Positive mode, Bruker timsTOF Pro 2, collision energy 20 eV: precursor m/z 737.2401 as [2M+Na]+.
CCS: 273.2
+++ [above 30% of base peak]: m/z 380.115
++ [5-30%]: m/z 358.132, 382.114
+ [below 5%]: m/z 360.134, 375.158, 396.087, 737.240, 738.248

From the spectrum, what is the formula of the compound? C16H23NO6S. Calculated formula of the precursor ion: C32H46N2NaO12S2+. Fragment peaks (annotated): 380.115 C16H23NNaO6S+.
